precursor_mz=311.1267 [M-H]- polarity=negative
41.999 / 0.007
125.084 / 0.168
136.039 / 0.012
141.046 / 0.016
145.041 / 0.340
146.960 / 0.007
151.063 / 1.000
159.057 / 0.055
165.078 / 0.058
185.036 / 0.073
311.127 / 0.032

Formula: C15H16N6O2
Smiles: CC(C)c1nc(NC(=O)Cn2cnc3ccccc3c2=O)n[nH]1
Instrument: Orbitrap ID-X
Collision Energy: NCE 45
